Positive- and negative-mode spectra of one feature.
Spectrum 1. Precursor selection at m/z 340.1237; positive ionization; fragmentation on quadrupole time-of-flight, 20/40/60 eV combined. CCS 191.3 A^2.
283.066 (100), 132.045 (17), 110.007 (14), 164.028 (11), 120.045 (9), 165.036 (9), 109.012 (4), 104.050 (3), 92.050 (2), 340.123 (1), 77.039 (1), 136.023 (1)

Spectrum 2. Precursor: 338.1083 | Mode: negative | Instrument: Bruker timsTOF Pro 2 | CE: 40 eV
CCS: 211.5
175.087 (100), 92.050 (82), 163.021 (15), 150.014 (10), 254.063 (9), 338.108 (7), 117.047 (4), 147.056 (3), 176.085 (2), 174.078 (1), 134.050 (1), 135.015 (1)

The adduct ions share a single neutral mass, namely 339.1164 from 340.1237 as [M+H]+; 339.1156 from 338.1083 as [M-H]-.
- Write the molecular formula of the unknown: C17H17N5OS
- What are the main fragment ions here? from the [M-H]- precursor, 175.087 C10H11N2O-, 150.014 C6H4N3S-, 147.056 C8H7N2O-, 117.047 C7H5N2-, 92.050 C6H6N-
- SMILES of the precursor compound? O=C(NC1CC1)c1ccc(NCc2nc(-c3cccs3)n[nH]2)cc1
- What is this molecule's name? N-cyclopropyl-4-({[3-(thiophen-2-yl)-1H-1,2,4-triazol-5-yl]methyl}amino)benzamide
